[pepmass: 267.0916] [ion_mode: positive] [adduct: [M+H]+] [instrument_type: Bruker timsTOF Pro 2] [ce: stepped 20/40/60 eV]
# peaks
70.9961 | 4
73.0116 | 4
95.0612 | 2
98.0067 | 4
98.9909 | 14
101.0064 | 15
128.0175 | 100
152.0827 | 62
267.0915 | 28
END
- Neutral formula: C11H14N4O2S
- Proposed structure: COc1nscc1CN(C)c1nccc(CO)n1
- Compound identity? (2-{[(3-methoxy-1,2-thiazol-4-yl)methyl](methyl)amino}pyrimidin-4-yl)methanol
